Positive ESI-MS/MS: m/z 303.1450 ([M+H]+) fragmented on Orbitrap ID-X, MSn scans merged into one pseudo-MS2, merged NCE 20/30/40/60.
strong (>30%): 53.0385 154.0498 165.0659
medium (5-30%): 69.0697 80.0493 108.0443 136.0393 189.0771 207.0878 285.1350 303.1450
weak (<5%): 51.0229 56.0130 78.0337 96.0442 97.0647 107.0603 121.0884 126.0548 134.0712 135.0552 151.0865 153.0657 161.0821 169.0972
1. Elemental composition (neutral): C15H18N4O3
2. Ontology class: Carboxylic acids and derivatives / Carboxylic acid derivatives
3. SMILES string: O=C(NCc1noc(C2CCCC2)n1)c1coc(C2CC2)n1
